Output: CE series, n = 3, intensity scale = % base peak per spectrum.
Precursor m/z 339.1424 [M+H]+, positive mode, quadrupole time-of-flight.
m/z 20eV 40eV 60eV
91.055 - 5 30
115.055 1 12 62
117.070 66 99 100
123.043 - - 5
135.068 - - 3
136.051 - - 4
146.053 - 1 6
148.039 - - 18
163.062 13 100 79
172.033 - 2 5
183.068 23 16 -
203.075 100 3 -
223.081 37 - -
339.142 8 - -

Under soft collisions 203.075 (C7H9F2N4O+) leads; under hard collisions 117.070 (C9H9+) leads.
Formula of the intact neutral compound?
C16H17F3N4O
Proposed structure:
CN(C(=O)Nc1cn(C)nc1C(F)(F)F)C1CCc2ccccc21
Name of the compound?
3-(2,3-dihydro-1H-inden-1-yl)-3-methyl-1-[1-methyl-3-(trifluoromethyl)-1H-pyrazol-4-yl]urea
